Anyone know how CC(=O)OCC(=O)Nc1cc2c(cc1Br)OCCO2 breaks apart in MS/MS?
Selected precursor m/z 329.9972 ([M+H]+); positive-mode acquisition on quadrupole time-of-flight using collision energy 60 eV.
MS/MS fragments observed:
strong (>30%): 151.0632 95.0367
medium (5-30%): 163.0634 150.0550 107.0358 79.0423 67.0425
weak (<5%): 209.0691 136.0378 135.0313 125.0476
CCS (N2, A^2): 161.2
